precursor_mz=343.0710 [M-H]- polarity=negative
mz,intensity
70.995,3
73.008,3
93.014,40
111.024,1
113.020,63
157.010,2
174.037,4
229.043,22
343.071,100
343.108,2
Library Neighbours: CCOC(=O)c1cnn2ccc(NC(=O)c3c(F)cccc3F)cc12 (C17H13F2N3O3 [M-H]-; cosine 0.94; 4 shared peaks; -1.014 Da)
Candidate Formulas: C18H14F2N2OS (-3.5 ppm), C12H13F5N2O4 (-3.7 ppm), C16H22ClO2PS (+4.7 ppm), C9H18Cl2N6O4 (+4.7 ppm); 56 CHNOPSFCl formulas within 5 ppm
Formula: C18H14F2N2OS
Precursor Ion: C18H13F2N2OS-
Smiles: C(NC(=O)c1cc(F)cc(F)c1)c1ccc(-c2nc(C)cs2)cc1
Name: 3,5-DIFLUORO-N-{[4-(4-METHYL-1,3-THIAZOL-2-YL)PHENYL]METHYL}BENZAMIDE
Instrument: Orbitrap ID-X
Collision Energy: stepped or merged NCE 20/45/60
